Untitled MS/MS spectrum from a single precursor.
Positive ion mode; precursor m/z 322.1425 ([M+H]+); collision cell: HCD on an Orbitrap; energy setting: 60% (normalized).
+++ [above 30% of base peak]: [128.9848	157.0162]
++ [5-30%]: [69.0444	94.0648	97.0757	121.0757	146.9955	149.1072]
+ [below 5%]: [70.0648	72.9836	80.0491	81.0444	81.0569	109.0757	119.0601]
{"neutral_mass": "321.1356", "precursor_ion": "C15H21ClN5O+", "fragments": "157.0162 C6H6ClN2O+; 128.9848 C4H2ClN2O+; 121.0757 C7H9N2+", "diagnostic_ions": "70.0648 = pyrrolinium (proline/pyrrolidine immonium)", "formula": "C15H20ClN5O", "rdbe": "8", "groups": "amide, pyrrolidine, pyrazole, aryl chloride", "smiles": "CCn1nccc1C1CCCN1C(=O)c1c(Cl)cnn1CC", "name": "5-[1-(4-CHLORO-1-ETHYL-1H-PYRAZOLE-5-CARBONYL)PYRROLIDIN-2-YL]-1-ETHYL-1H-PYRAZOLE"}
